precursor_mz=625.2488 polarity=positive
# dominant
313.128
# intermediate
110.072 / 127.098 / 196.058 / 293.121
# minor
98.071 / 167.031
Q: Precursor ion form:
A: [2M+H]+
Q: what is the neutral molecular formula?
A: C14H15F3N4O
Q: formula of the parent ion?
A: C28H31F6N8O2+
Q: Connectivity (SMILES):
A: Cc1nnc(CNC(=O)Cc2cccc(C(F)(F)F)c2)n1C
Q: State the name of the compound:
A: N-[(4,5-dimethyl-4H-1,2,4-triazol-3-yl)methyl]-2-[3-(trifluoromethyl)phenyl]acetamide
Q: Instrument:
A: Bruker timsTOF Pro 2
Q: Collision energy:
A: 20/40/60 eV combined
Q: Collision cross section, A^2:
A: 224.0
